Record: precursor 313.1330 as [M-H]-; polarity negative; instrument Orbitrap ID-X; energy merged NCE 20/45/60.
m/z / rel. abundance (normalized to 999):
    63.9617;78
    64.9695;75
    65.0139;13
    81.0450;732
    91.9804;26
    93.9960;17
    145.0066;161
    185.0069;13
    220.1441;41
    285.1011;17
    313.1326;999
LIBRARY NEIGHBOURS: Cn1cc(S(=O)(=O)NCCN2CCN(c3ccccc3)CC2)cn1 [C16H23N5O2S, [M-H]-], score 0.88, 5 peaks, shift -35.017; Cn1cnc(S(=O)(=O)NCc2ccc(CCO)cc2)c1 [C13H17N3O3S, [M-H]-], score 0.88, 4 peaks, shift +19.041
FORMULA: C13H22N4O3S
GROUPS: tertiary amine; sulfonamide; morpholine; pyrazole
SMILES: c1nn(C)cc1S(=O)(=O)NCC1(N2CCOCC2)CCC1
